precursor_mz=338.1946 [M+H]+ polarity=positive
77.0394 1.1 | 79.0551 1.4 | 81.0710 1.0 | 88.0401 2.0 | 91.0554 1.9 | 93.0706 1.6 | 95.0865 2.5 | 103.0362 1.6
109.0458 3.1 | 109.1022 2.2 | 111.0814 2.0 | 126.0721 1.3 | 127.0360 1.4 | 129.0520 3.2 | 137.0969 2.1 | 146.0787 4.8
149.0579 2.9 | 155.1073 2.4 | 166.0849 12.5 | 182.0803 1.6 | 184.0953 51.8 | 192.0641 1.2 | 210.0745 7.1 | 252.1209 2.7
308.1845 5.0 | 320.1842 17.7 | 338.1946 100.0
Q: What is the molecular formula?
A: C16H26F3NO3
Q: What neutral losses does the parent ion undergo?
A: H2O (water) to 320.1842; CH2O (formaldehyde) to 308.1845
Q: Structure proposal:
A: O=C(CCCC1CCOCC1)N1CCCC(O)(C(F)(F)F)CC1
Q: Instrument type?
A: Bruker timsTOF Pro 2
Q: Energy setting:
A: 20/40/60 eV combined
Q: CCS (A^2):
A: 173.8
